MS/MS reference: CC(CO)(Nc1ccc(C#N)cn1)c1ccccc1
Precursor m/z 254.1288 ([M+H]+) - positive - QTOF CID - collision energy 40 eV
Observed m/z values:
strong (>30%): 120.0561 [C6H6N3+] 117.0704 [C9H9+] 103.0295 [C6H3N2+]
medium (5-30%): 115.0546 [C9H7+] 91.0548 [C7H7+] 135.0810 [C9H11O+] 93.0705 [C7H9+]
weak (<5%): 93.0454 [C5H5N2+] 76.0190 [C5H2N+]
Ion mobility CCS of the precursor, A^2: 160.8
